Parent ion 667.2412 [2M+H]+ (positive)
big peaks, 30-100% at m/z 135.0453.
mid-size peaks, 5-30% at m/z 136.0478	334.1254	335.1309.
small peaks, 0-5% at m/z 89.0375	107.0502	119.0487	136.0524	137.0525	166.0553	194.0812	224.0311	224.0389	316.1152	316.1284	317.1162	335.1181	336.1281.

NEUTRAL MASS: 333.1176
FORMULA: C18H17F2NO3
FRAGMENTS: 334.1254 C18H18F2NO3+
GROUPS: amide; alcohol; benzene ring; pyrrolidine; aryl fluoride
SMILES: O=C(c1cccc(CO)c1)N1CC(O)CC1c1cc(F)ccc1F
INSTRUMENT: Bruker timsTOF Pro 2
COLLISION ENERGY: 60 eV
CCS: 240.5
